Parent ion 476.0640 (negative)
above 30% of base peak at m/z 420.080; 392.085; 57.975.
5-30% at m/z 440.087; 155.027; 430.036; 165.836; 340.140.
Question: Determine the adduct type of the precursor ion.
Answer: [M+Cl]-
Question: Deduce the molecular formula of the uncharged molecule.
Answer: C22H17F2N3O3S
Question: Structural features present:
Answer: amide; benzene ring; thiazole; pyrimidine; aryl fluoride
Question: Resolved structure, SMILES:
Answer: Cc1nc2scc(-c3cccc(NC(=O)COc4ccc(F)cc4F)c3)n2c(=O)c1C
Question: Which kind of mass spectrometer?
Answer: Orbitrap ID-X
Question: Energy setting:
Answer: 20% (normalized)
